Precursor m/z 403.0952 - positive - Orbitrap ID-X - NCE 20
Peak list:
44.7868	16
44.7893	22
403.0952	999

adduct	[M+H]+
neutral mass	402.0884
formula	C22H15ClN4O2
